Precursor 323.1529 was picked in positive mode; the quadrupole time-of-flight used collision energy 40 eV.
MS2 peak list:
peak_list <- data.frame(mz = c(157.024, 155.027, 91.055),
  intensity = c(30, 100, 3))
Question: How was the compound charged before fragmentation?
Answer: [M+H]+
Question: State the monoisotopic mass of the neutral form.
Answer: 322.1448
Question: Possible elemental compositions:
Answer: C15H22N4O2S (-2.2 ppm), C17H23ClN2O2 (+2.5 ppm), C14H27ClN2O2S (-7.9 ppm), C18H26OS2 (+9.7 ppm); 38 CHNOPSFCl formulas within 10 ppm
Question: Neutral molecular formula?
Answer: C17H23ClN2O2
Question: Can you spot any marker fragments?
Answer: 91.055 = benzyl/tropylium
Question: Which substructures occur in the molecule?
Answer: lactam; methoxy; tertiary amine; benzene ring; piperidine; aryl chloride
Question: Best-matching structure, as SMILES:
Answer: COc1ccc(CN2CCC(N3CCCC3=O)CC2)c(Cl)c1
Question: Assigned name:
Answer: 1-{1-[(2-chloro-4-methoxyphenyl)methyl]piperidin-4-yl}pyrrolidin-2-one
